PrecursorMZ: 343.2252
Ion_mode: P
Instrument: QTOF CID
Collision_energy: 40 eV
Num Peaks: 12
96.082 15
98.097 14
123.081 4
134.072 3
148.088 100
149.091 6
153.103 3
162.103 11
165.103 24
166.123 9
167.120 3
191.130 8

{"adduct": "[M+H]+", "neutral_mass": "342.2168", "precursor_ion": "C18H27N6O+", "formula": "C18H26N6O", "smiles": "Cn1ccnc1C1OCCC1CN1CCC(Nc2cccnn2)CC1"}
